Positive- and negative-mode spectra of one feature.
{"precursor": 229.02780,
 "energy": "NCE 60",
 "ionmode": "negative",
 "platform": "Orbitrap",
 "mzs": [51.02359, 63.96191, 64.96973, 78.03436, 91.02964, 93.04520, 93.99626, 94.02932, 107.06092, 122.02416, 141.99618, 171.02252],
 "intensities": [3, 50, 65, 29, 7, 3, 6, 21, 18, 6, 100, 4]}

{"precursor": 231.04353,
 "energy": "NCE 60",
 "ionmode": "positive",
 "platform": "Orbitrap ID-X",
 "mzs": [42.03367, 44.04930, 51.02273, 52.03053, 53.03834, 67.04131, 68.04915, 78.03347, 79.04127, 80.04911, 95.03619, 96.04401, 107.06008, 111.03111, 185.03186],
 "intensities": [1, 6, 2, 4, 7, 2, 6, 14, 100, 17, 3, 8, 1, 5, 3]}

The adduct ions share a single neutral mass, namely 230.0351 from 229.02780 as [M-H]-, 230.0363 from 231.04353 as [M+H]+.
{"formula": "C8H10N2O4S", "fragments": "from the [M+H]+ precursor, 80.04911 C5H6N+; 79.04127 C5H5N+; 78.03347 C5H4N+; 44.04930 C2H6N+", "smiles": "CN(CC(=O)O)S(=O)(=O)c1cccnc1", "name": "2-(N-methylpyridine-3-sulfonamido)acetic acid"}
